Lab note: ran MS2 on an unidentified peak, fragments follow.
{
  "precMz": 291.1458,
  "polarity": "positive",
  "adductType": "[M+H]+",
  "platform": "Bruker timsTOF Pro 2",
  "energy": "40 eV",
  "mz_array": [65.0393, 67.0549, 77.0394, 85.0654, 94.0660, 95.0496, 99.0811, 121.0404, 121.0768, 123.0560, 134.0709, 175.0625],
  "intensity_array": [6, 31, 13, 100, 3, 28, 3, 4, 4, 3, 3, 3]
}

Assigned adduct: [M+H]+. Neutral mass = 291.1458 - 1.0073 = 290.1385 Da.
For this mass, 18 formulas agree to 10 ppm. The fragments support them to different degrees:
C11H19FN4O4 -1.8 ppm, 95%
C14H18N4O3 +2.2 ppm, 99%
C12H23N2O4P -3.5 ppm, 95%
C9H19ClN8O +5.1 ppm, 95%
C8H19N8O2P +5.7 ppm, 97%
Tie-break: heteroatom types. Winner C14H18N4O3 (+2.2 ppm, RDBE 8); runner-up C8H19N8O2P needs more element kinds.
Formulas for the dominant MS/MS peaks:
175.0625 C8H7N4O+, loss of C6H12O2
123.0560 C6H7N2O+, loss of C8H12N2O2
121.0768 C7H9N2+, loss of C7H10N2O3
121.0404 C6H5N2O+, loss of C8H14N2O2
99.0811 C6H11O+, loss of C8H8N4O2
85.0654 C5H9O+, loss of C9H10N4O2
67.0549 C5H7+, loss of C9H12N4O3
65.0393 C5H5+, loss of C9H14N4O3
Substructure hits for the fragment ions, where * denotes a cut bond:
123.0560 *c1cnc(OCC)cn1
121.0404 *c1cnc(OCC)cn1
99.0811 *C1(CCOC)CC1
85.0654 *OCCC1(*)CC1
Compound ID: 2-ethoxy-5-{5-[1-(2-methoxyethyl)cyclopropyl]-1,2,4-oxadiazol-3-yl}pyrazine; molecular formula C14H18N4O3; SMILES CCOc1cnc(-c2noc(C3(CCOC)CC3)n2)cn1
